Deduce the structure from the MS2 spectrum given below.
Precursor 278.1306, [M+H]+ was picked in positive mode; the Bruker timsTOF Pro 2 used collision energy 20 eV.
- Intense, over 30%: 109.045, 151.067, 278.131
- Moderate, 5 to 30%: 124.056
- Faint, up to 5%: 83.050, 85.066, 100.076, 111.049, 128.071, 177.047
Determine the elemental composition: C14H16FN3O2
2D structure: N(CC1CCCO1)c1nc(Cc2ccc(F)cc2)no1
